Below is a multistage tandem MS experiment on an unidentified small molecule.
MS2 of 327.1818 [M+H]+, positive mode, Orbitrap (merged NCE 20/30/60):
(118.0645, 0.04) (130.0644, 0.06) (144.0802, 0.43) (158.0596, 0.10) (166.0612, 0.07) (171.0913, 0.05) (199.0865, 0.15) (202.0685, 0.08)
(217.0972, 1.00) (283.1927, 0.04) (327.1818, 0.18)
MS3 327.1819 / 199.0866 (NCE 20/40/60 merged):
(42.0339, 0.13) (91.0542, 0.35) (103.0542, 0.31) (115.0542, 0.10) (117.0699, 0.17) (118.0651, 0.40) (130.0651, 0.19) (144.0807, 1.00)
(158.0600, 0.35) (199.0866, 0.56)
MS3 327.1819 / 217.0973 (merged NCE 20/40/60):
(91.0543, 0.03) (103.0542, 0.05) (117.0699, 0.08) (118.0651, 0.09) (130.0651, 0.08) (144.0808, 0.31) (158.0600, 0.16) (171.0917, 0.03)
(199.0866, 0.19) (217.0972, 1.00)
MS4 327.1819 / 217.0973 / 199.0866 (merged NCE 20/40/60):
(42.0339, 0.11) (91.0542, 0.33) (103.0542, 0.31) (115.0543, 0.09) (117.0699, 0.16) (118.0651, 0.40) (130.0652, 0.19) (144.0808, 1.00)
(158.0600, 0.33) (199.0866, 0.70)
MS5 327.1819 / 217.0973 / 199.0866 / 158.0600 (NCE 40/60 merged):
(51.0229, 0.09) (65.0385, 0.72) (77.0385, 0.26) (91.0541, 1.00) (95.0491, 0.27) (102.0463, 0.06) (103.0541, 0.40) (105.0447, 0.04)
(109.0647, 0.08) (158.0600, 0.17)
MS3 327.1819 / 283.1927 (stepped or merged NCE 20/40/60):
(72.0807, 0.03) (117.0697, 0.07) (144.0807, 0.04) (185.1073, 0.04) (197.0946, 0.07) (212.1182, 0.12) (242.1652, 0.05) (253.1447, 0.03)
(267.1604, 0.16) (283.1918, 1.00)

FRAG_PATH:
C18H23N4O2+, minus C6H12N2O gives C12H11N2O+
C18H23N4O2+, minus CO2 gives C17H23N4+
1. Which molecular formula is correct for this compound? C18H22N4O2
2. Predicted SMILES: Cc1cccc(-c2nc(C(=O)N3CC(=O)N(C)C(C)C3)c(C)[nH]2)c1
